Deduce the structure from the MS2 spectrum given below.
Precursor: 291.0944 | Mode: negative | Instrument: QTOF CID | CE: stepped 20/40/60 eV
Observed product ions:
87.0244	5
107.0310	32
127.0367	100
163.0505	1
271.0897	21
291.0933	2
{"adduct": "[M-H]-", "neutral_mass": "292.1023", "precursor_ion": "C15H13F2N2O2-", "fragments": "271.0897 C15H12FN2O2-; 127.0367 C7H5F2-; 87.0244 C7H3-", "neutral_losses": "FH (hydrogen fluoride) to 271.0897", "formula": "C15H14F2N2O2", "rdbe": "9", "groups": "amide, benzene ring, pyridine, aryl fluoride", "name": "2-(2,5-difluorophenyl)-N-(1,4-dimethyl-6-oxo-1,6-dihydropyridin-3-yl)acetamide", "smiles": "Cc1cc(=O)n(C)cc1NC(=O)Cc1cc(F)ccc1F"}
